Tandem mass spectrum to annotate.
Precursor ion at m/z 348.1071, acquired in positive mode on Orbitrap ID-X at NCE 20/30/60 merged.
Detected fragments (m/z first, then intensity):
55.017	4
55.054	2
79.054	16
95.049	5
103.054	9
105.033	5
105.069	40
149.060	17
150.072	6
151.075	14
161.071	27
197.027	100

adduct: [M+H]+
neutral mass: 347.1003
precursor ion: C15H20F2NO4S+
fragments: 197.027 C9H9O3S+, 150.072 C6H10F2NO+, 105.069 C8H9+, 103.054 C8H7+, 79.054 C6H7+
formula: C15H19F2NO4S
rdbe: 6
groups: sulfonamide; benzene ring; morpholine
smiles: O=S(=O)(c1ccc2c(c1)CCCO2)N1CCOCC1CC(F)F
